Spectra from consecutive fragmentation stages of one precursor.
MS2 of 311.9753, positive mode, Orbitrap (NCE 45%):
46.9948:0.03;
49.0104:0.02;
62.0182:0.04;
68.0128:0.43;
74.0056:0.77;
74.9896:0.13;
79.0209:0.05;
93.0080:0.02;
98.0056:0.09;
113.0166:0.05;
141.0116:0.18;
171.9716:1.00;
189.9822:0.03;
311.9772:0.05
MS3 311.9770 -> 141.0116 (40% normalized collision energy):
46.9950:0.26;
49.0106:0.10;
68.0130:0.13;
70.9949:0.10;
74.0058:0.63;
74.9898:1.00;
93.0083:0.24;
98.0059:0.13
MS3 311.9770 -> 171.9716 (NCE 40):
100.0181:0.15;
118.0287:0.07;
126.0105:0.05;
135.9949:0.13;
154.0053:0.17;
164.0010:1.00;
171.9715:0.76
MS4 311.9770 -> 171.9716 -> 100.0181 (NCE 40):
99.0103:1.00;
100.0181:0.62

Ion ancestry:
C12H8Cl2N3OS+ -(C7H3Cl2N)-> C5H5N2OS+
{"adduct": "[M+H]+", "formula": "C12H7Cl2N3OS", "smiles": "CSc1nc(-c2ccc(Cl)cc2Cl)[nH]c(=O)c1C#N"}
